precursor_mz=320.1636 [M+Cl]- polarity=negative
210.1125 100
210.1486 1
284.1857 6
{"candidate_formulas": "C15H27NO4 (+0.7 ppm), C16H23N5 (-4.0 ppm)", "formula": "C15H27NO4", "groups": "carboxylic acid, carbamate", "name": "N-Boc-(R)-2-amino-4-cyclohexylbutanoic acid", "smiles": "CC(C)(C)OC(=O)NC(CCC1CCCCC1)C(=O)O", "instrument": "Orbitrap ID-X", "collision_energy": "20% (normalized)"}
